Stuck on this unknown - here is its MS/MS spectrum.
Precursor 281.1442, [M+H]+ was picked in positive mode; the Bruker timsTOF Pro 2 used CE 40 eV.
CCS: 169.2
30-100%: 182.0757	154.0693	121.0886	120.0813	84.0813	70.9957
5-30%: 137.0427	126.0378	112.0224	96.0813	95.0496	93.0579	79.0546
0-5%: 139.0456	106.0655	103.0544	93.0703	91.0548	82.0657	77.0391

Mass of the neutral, [M+H]+ basis: 281.1442 - 1.0073 = 280.1369 Da
Exam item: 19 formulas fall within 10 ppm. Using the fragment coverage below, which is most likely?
C10H21FN4O2S 0.0 ppm, 57%
C13H20N4OS +4.1 ppm, 100%
C15H18F2N2O -6.4 ppm, 58%
C15H21ClN2O +9.6 ppm, 58%
C10H16N8O2 -9.6 ppm, 58%
m/z 182.0757 is explained by C13H20N4OS as C8H12N3S+; no subformula of C10H16N8O2 matches it.
The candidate C13H20N4OS wins on explained fragment intensity; error +4.1 ppm, RDBE 6.
Diagnostic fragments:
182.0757 C8H12N3S+, loss of C5H9NO
121.0886 C8H11N+, loss of C5H10N3OS
120.0813 C8H10N+, loss of C5H11N3OS
96.0813 C6H10N+, loss of C7H11N3OS
95.0496 C6H7O+, loss of C7H14N4S
93.0579 C6H7N+, loss of C7H14N3OS
84.0813 C5H10N+, loss of C8H11N3OS
ID: O=C(NCC1CC1)C1(NCc2csnn2)CCCC1  FORMULA: C13H20N4OS
